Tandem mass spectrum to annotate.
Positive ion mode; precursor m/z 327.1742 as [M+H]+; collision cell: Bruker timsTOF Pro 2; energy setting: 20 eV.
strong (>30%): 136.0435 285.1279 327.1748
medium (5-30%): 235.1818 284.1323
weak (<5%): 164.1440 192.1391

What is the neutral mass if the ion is [M+H]+? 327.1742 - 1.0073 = 326.1669 Da.
Of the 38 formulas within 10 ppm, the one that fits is C16H26N2O3S (+1.6 ppm, RDBE 5).
Interpreting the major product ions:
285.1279 C13H21N2O3S+, loss of propene (C3H6)
235.1818 C14H23N2O+, loss of C2H4O2S
192.1391 C12H18NO+, loss of C4H9NO2S
164.1440 C11H18N+, loss of C5H9NO3S
136.0435 C4H10NO2S+, loss of C12H17NO
Fragments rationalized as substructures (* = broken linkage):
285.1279 *N(C(=O)CN(C)S(=O)(=O)CC)c1cc(C)ccc1C
235.1818 *N(C)CC(=O)N(c1cc(C)ccc1C)C(C)C
192.1391 *C(=O)N(c1cc(C)ccc1C)C(C)C
164.1440 *N(c1cc(C)ccc1C)C(C)C
Pretty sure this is N-(2,5-dimethylphenyl)-2-(N-methylethanesulfonamido)-N-(propan-2-yl)acetamide, C16H26N2O3S, SMILES CCS(=O)(=O)N(C)CC(=O)N(c1cc(C)ccc1C)C(C)C.
